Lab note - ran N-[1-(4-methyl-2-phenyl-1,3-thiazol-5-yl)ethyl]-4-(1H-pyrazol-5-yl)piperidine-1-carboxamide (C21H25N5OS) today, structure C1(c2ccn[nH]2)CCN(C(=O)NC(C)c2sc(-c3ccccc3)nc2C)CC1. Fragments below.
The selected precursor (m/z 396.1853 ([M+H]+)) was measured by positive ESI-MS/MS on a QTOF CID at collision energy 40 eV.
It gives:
99.0265	65
135.0920	106
176.0531	147
178.0976	229
202.0690	999
204.0673	64
245.0744	143
